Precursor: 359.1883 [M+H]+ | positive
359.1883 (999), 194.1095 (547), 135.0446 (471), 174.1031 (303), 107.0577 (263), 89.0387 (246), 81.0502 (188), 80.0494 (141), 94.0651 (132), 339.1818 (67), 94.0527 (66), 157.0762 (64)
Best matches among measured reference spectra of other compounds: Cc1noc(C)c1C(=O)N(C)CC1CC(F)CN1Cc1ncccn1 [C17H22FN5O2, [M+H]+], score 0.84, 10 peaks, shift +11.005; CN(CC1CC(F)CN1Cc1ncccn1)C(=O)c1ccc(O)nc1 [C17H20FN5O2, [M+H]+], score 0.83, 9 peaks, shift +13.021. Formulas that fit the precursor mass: C20H27N2O2P (0.0 ppm), C21H27ClN2O (-0.5 ppm), C19H23FN4O2 (+1.4 ppm); 62 CHNOPSFCl formulas within 10 ppm. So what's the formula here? C19H23FN4O2. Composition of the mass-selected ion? C19H24FN4O2+. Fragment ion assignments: 194.1095 C10H13FN3+, 174.1031 C10H12N3+, 135.0446 C8H7O2+, 89.0387 C7H5+, 80.0494 C5H6N+. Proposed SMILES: CN(CC1CC(F)CN1Cc1ncccn1)C(=O)c1cccc(CO)c1. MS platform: Bruker timsTOF Pro 2. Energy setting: 20/40/60 eV combined. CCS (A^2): 183.7.
